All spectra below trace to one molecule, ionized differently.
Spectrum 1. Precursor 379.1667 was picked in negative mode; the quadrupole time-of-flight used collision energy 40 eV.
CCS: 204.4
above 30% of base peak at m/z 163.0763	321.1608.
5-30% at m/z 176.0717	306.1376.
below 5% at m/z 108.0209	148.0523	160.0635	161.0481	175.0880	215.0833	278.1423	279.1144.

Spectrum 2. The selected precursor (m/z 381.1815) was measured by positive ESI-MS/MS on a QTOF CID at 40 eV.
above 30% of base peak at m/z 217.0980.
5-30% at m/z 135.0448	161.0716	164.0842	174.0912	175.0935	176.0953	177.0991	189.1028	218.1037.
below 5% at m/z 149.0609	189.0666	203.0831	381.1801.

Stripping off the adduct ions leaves 380.1740 from 379.1667 as [M-H]-, 380.1742 from 381.1815 as [M+H]+.
MolecularFormula: C22H24N2O4. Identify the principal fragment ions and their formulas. from the [M+H]+ precursor, 217.0980 C12H13N2O2+; 189.1028 C11H13N2O+; 176.0953 C10H12N2O+; 174.0912 C11H12NO+; 135.0448 C8H7O2+. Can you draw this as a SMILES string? CN1C(=O)CCc2cc(NC(=O)COc3cccc4c3OC(C)(C)C4)ccc21.
